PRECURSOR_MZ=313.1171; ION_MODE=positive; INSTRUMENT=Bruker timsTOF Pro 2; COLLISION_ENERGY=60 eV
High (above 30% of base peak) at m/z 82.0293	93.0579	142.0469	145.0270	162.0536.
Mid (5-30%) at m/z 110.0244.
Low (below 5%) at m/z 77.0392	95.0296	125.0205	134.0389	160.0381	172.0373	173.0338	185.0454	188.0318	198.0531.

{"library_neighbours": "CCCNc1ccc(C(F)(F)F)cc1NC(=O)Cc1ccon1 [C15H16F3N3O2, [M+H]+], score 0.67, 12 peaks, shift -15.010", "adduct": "[M+H]+", "formula": "C15H15F3N2O2", "precursor_ion": "C15H16F3N2O2+", "groups": "amide, benzene ring, trifluoromethyl", "smiles": "CC(C)N(C(=O)Cc1ccon1)c1cccc(C(F)(F)F)c1"}
